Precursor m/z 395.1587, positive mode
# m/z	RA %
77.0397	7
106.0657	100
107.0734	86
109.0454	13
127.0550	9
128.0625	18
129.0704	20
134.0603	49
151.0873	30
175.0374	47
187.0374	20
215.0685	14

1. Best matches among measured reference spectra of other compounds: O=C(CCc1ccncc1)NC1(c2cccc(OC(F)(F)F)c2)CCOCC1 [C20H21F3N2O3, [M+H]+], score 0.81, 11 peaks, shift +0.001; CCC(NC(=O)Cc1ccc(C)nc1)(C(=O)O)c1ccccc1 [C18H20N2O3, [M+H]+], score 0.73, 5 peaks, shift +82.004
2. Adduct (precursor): [M+H]+
3. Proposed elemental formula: C20H21F3N2O3
4. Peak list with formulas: 175.0374 C8H6F3O+, 134.0603 C8H8NO+, 129.0704 C10H9+, 107.0734 C7H9N+, 106.0657 C7H8N+
5. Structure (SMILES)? Cc1ccncc1CC(=O)NC1(c2cccc(OC(F)(F)F)c2)CCOCC1
6. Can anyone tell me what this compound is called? 2-(4-methylpyridin-3-yl)-N-{4-[3-(trifluoromethoxy)phenyl]oxan-4-yl}acetamide
7. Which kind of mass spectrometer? Bruker timsTOF Pro 2
8. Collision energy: 60 eV
9. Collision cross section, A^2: 188.3
